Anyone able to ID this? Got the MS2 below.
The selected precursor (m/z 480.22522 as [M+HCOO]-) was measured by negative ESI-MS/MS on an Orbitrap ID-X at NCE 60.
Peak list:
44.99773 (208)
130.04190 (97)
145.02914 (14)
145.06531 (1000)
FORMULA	C24H29N5O3
RDBE	13
SMILES	CCc1ccc2occ(C(=O)NC3CCCN(c4cc(N5CCOCC5)ncn4)C3)c2c1
